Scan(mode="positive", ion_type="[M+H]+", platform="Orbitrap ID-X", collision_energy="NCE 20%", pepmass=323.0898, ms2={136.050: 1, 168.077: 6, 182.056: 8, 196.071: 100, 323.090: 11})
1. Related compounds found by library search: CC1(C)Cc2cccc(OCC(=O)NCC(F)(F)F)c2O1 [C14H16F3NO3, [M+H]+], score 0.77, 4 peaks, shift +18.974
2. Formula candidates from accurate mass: C14H15ClN4O3 (-2.3 ppm), C10H21F2O5PS (+3.1 ppm), C11H15F5O5 (-4.5 ppm); 46 CHNOPSFCl formulas within 5 ppm
3. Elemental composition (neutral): C14H15ClN4O3
4. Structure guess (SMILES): COCc1cc(=O)n(CC(=O)Nc2ccc(Cl)cc2)c(N)n1
5. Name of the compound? 2-[2-AMINO-4-(METHOXYMETHYL)-6-OXO-1,6-DIHYDROPYRIMIDIN-1-YL]-N-(4-CHLOROPHENYL)ACETAMIDE
